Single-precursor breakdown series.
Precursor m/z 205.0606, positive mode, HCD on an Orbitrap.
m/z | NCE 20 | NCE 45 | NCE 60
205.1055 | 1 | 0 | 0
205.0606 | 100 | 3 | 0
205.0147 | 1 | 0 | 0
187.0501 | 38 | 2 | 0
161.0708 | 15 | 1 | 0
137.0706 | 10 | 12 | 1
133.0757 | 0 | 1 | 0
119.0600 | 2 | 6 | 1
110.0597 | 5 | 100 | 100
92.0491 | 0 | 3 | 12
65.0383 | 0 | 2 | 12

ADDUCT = [M+H]+
FORMULA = C10H8N2O3
SMILES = c12ncc(C(=O)O)c(=O)n1cccc2C
NAME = 9-METHYL-4-OXO-4H-PYRIDO[1,2-A]PYRIMIDINE-3-CARBOXYLIC ACID
